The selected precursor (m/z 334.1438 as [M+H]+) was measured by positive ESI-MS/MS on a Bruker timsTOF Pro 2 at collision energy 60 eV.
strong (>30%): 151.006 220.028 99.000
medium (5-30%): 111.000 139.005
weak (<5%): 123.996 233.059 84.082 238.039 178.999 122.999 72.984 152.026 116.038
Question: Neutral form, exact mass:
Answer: 333.1356
Question: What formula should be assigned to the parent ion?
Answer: C16H21ClN5O+
Question: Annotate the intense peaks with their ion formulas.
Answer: 233.059 C11H10ClN4+; 220.028 C10H7ClN3O+; 111.000 C6H4Cl+; 84.082 C5H10N+
Question: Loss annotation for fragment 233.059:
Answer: C5H11NO
Question: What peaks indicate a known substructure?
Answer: 84.082 = tetrahydropyridinium (piperidine type)
Question: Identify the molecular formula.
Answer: C16H20ClN5O
Question: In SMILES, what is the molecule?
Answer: CNC1CCN(C(=O)c2nc(C)n(-c3ccc(Cl)cc3)n2)CC1
